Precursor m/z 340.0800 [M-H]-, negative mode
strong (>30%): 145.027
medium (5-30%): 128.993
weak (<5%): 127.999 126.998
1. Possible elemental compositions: C16H14F3NO4 (-0.6 ppm), C8H18F3N3O6S (+1.3 ppm), C17H15F4NS (+3.4 ppm); 83 CHNOPSFCl formulas within 10 ppm
2. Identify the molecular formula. C16H14F3NO4
3. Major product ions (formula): 145.027 C7H4F3-
4. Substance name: ethyl 5-({[2-(trifluoromethyl)phenyl]formamido}methyl)furan-2-carboxylate
5. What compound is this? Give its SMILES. CCOC(=O)c1ccc(CNC(=O)c2ccccc2C(F)(F)F)o1
6. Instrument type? Bruker timsTOF Pro 2
7. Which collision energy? 40 eV
8. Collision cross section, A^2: 180.5
